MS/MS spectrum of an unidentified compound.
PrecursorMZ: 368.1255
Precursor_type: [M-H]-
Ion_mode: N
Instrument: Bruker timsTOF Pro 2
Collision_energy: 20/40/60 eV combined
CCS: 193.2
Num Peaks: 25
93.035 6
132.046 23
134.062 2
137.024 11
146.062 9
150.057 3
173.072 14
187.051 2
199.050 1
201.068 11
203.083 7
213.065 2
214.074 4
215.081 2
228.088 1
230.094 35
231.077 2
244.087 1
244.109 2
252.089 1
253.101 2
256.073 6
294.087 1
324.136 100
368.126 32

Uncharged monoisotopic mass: 369.1325
Precursor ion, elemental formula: C19H18N3O5-
Identify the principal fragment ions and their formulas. 324.136 C18H18N3O3-; 230.094 C12H12N3O2-; 203.083 C11H11N2O2-; 201.068 C11H9N2O2-; 173.072 C10H9N2O-; 137.024 C7H5O3-; 132.046 C8H6NO-; 93.035 C6H5O-
Assignment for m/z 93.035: C6H5O-
Which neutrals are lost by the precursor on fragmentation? CO2 (carbon dioxide) to 324.136
Give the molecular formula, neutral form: C19H19N3O5
rdbe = 12
Groups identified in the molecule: carboxylic acid, amide, pyridine, furan
Connectivity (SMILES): Cc1oc(CN(C)C(=O)c2cc(C3CC3)nc3onc(C)c23)cc1C(=O)O
